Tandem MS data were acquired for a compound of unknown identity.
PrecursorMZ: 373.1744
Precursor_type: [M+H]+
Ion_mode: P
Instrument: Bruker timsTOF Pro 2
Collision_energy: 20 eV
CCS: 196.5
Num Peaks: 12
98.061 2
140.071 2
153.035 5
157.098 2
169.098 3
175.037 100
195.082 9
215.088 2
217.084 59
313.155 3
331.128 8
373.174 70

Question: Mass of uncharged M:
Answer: 372.1661
Question: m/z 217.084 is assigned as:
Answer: C11H12F3O+
Question: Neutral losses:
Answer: C3H6 (propene) to 331.128
Question: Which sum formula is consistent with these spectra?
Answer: C18H23F3N2O3
Question: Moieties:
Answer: amide; lactam; benzene ring; trifluoromethyl
Question: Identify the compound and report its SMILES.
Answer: c1c(OC(C)C)ccc(CNC(=O)CC2CCCC(=O)N2)c1C(F)(F)F
